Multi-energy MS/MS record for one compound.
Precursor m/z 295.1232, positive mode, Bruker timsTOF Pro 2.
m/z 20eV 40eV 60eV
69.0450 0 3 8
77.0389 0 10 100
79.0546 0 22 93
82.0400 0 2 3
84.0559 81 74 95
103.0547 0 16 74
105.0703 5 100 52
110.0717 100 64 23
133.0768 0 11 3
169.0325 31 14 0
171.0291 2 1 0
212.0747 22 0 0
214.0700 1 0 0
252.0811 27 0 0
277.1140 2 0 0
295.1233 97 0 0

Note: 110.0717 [C5H8N3+] is the top peak at low CE, replaced by 77.0389 [C6H5+] once the energy is high.
1. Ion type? [M+H]+
2. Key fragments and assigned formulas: 212.0747 C10H14NO2S+, 169.0325 C8H9O2S+, 110.0717 C5H8N3+, 105.0703 C8H9+, 103.0547 C8H7+, 84.0559 C3H6N3+, 79.0546 C6H7+, 77.0389 C6H5+
3. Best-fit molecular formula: C13H18N4O2S
4. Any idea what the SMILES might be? CCc1ccc(S(=O)(=O)NC(C)c2nncn2C)cc1
